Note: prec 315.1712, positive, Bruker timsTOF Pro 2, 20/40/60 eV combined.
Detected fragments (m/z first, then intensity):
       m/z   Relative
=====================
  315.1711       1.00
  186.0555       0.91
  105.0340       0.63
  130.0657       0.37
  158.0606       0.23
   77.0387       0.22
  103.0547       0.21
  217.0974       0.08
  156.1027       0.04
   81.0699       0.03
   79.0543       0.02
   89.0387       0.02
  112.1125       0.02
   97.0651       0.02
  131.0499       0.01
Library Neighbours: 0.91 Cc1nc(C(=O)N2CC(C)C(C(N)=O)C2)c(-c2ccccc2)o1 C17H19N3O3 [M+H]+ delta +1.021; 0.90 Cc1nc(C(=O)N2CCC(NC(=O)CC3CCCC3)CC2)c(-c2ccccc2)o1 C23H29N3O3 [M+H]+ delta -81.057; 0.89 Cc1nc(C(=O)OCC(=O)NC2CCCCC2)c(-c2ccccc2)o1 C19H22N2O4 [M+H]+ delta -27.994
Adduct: [M+H]+
Formula: C18H22N2O3
Diagnostic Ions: 77.0387 = phenyl
Smiles: Cc1nc(C(=O)N(C)CC2CCCCO2)c(-c2ccccc2)o1
